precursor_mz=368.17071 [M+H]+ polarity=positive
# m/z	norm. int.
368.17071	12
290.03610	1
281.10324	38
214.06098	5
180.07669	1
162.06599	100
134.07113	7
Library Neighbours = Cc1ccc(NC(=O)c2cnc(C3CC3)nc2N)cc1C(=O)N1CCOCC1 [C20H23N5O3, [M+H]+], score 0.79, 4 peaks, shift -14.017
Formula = C19H21N5O3
Fragments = 281.10324 C15H13N4O2+; 162.06599 C8H8N3O+; 134.07113 C7H8N3+
Groups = amide; benzene ring; morpholine; pyrimidine
Smiles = O=C(c1cccc(NC(=O)c2cnc(C3CC3)nc2N)c1)N1CCOCC1
Instrument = Orbitrap ID-X
Collision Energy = NCE 30
